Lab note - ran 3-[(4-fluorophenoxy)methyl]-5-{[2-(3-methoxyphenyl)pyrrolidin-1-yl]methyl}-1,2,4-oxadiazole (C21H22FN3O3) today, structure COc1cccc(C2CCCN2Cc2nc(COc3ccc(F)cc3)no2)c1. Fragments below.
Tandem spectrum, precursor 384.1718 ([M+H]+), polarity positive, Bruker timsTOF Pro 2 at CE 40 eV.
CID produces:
(91.055, 9) <C7H7+>|(107.050, 4) <C7H7O+>|(119.050, 6)|(121.065, 61) <C8H9O+>|(129.070, 4) <C10H9+>|(145.065, 5) <C10H9O+>|(146.073, 7)|(158.073, 16)|(161.097, 100) <C11H13O+>|(173.097, 89)|(190.123, 100)
CCS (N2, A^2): 189.0
